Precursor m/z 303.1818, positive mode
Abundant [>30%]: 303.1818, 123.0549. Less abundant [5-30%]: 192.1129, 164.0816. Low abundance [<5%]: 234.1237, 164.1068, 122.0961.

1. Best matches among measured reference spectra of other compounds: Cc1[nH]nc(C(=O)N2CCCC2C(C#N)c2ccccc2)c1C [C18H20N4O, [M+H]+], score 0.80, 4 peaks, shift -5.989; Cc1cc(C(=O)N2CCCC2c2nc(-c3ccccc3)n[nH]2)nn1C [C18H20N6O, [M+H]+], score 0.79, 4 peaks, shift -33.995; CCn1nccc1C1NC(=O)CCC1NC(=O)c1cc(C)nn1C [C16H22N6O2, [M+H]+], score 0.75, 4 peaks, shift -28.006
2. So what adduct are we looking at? [M+H]+
3. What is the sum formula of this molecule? C16H22N4O2
4. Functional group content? amide, pyrrolidine, pyrazole
5. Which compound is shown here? 5-ETHYL-4-[1-(1-ETHYL-1H-PYRAZOLE-5-CARBONYL)PYRROLIDIN-2-YL]-3-METHYL-1,2-OXAZOLE
6. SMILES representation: n1ccc(C(=O)N2CCCC2c2c(C)noc2CC)n1CC
7. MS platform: Orbitrap ID-X
8. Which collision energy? 20% (normalized)
